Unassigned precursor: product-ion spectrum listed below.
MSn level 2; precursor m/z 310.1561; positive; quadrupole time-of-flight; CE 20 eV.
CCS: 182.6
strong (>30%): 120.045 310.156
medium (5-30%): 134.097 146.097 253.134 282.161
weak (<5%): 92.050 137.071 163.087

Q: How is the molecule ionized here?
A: [M+H]+
Q: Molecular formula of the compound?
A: C18H19N3O2
Q: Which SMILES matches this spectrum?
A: Cc1ccc(N2CCN(C(=O)c3ccc(C)nc3)CC2=O)cc1
Q: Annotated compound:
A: 1-(4-methylphenyl)-4-(6-methylpyridine-3-carbonyl)piperazin-2-one
